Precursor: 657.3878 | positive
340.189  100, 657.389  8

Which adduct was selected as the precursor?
[2M+Na]+
State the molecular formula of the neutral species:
C19H27NO3
Which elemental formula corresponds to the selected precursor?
C38H54N2NaO6+
Assign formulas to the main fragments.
340.189 C19H27NNaO3+
Rings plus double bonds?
7
Instrument:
Bruker timsTOF Pro 2
Collision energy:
20/40/60 eV combined
Collision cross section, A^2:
267.6
